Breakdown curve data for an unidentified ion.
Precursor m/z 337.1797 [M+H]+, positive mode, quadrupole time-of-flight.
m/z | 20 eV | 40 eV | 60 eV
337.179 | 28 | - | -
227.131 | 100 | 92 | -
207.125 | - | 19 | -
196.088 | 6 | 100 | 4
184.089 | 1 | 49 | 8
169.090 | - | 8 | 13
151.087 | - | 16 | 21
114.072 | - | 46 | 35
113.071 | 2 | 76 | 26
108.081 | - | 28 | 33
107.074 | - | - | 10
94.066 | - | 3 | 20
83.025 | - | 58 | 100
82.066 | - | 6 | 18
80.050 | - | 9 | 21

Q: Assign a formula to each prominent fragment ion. 227.131 C10H16FN4O+, 207.125 C10H15N4O+, 196.088 C9H11FN3O+, 184.089 C8H11FN3O+, 169.090 C7H10FN4+, 151.087 C8H11N2O+, 114.072 C6H9FN+, 82.066 C5H8N+. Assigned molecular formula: C15H21FN6O2. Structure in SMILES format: Cc1nnc(N2CC(F)CC2CN(C)Cc2nc(C3CC3)no2)o1.
